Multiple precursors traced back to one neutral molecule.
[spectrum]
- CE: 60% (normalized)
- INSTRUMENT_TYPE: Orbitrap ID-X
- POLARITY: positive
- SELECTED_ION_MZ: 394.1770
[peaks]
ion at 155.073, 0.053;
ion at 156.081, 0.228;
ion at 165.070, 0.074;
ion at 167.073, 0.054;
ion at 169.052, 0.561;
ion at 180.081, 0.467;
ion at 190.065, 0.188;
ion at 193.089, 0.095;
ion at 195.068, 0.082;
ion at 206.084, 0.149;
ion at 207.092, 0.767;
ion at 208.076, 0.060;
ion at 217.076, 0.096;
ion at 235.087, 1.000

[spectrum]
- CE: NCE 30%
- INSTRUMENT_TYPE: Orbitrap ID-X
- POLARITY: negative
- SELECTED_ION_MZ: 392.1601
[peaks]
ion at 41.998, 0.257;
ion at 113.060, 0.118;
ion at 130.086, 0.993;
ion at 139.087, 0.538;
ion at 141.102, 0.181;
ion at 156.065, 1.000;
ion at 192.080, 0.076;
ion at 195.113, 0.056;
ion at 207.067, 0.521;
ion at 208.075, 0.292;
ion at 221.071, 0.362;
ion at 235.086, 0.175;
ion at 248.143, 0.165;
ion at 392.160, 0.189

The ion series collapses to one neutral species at 393.1697 from 394.1770 as [M+H]+; 393.1674 from 392.1601 as [M-H]-.
Q: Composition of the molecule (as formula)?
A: C22H23N3O4
Q: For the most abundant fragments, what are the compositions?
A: from the [M+H]+ precursor, 235.087 C15H11N2O+; 217.076 C15H9N2+; 207.092 C14H11N2+; 206.084 C14H10N2+
Q: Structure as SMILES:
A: c1(-c2cccc3ccccc23)ccc(=O)n(CC(=O)NC(CC(C)C)C(=O)O)n1
